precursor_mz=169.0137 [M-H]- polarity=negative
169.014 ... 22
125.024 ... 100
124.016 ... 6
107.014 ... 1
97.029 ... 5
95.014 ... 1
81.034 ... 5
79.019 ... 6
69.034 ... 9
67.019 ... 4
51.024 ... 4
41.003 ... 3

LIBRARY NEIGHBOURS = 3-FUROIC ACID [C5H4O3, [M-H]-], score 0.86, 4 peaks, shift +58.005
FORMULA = C7H6O5
FRAGMENTS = 125.024 C6H5O3-, 124.016 C6H4O3-, 79.019 C5H3O-
SMILES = O=C(O)c1cc(O)c(O)c(O)c1
NAME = Gallic acid
REPORTED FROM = Vitis vinifera, Camellia sinensis, Terminalia chebula, Rhodiola rosea and 306 more
INSTRUMENT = Orbitrap ID-X, MSn scans merged into one pseudo-MS2
COLLISION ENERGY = merged NCE 20/30/40/60
